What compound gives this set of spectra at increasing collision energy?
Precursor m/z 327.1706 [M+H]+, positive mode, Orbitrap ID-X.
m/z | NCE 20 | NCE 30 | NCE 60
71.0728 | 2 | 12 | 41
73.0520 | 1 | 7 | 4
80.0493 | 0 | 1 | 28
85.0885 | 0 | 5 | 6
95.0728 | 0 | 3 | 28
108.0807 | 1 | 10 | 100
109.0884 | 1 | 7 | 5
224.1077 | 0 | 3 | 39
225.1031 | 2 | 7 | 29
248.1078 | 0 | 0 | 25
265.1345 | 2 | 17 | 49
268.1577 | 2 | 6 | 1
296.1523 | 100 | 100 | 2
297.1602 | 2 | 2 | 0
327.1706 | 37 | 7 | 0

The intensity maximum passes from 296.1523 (C18H20N2O2+) at low energy to 108.0807 (C7H10N+) at high energy.
Fragments	296.1523 C18H20N2O2+, 265.1345 C17H17N2O+, 248.1078 C17H14NO+, 224.1077 C15H14NO+, 108.0807 C7H10N+, 95.0728 C6H9N+, 80.0493 C5H6N+, 71.0728 C4H9N+
Formula	C19H22N2O3
Smiles	CCC1=NC2CC3(C(=O)N(OC)c4ccccc43)C3CC1C2CO3
Name	Humantenmine
